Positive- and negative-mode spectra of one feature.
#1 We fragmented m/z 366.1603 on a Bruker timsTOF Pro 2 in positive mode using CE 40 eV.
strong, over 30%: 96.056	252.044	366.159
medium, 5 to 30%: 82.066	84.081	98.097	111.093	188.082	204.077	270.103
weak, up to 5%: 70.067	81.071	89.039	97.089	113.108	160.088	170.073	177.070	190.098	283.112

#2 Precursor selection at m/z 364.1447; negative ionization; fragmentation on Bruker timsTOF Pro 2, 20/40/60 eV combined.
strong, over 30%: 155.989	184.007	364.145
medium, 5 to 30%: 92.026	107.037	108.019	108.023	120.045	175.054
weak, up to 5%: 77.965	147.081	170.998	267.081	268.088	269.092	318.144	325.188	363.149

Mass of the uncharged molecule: 365.1530 from 366.1603 as [M+H]+, 365.1520 from 364.1447 as [M-H]-.
Formula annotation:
C16H23N5O3S
Formula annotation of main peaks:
from the [M+H]+ precursor, 252.044 C10H10N3O3S+, 188.082 C10H10N3O+, 98.097 C6H12N+, 96.056 C4H6N3+, 84.081 C5H10N+
Any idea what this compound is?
4-[(1-methyl-1H-1,2,4-triazol-5-yl)methoxy]-N-[(piperidin-3-yl)methyl]benzene-1-sulfonamide
Molecular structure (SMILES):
Cn1ncnc1COc1ccc(S(=O)(=O)NCC2CCCNC2)cc1
